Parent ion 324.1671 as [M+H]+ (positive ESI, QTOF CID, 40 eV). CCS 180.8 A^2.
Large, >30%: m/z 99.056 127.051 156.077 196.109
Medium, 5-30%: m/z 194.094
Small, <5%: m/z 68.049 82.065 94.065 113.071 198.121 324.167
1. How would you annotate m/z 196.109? C9H14N3O2+
2. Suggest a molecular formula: C14H21N5O4
3. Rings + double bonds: 7
4. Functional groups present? imide; alcohol; tertiary amine; urea; pyrrolidine; pyrazole
5. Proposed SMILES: CCn1cc(OC2CN(CCN3C(=O)CNC3=O)CC2O)cn1
